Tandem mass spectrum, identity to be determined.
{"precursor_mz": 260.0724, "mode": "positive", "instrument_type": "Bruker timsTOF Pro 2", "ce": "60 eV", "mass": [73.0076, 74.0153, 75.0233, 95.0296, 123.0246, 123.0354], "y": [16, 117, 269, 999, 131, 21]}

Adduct [M+H]+ -> M = 260.0724 - 1.0073 = 259.0651 Da
Of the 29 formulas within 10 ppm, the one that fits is C14H10FNO3 (+2.5 ppm, RDBE 10).
Main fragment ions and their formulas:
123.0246 C7H4FO+, loss of C7H7NO2
95.0296 C6H4F+, loss of C8H7NO3
75.0233 C6H3+, loss of C8H8FNO3
74.0153 C6H2+, loss of C8H9FNO3
Assigned: 4-(4-fluorobenzamido)benzoic acid / C14H10FNO3 / O=C(O)c1ccc(NC(=O)c2ccc(F)cc2)cc1
